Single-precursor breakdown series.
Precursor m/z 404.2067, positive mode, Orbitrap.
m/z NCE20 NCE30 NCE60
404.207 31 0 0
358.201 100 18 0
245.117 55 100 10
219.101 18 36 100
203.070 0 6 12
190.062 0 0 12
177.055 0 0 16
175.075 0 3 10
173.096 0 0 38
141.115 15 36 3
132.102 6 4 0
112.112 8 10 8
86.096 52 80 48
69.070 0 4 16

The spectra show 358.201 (C21H28NO4+) as the strongest signal at low energy, with 219.101 (C13H15O3+) taking its place at high energy.
1. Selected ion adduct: [M+H]+
2. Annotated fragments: 358.201 C21H28NO4+; 245.117 C15H17O3+; 219.101 C13H15O3+; 203.070 C12H11O3+; 190.062 C11H10O3+; 177.055 C10H9O3+; 175.075 C11H11O2+; 173.096 C12H13O+
3. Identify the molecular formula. C22H29NO6
4. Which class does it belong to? Organic acids and derivatives > Carboxylic acids and derivatives
5. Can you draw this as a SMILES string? CCCc1cc(=O)oc2c(C)c(OC(C)C(=O)NC(C(=O)O)C(C)CC)ccc12
6. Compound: EiM07-16925
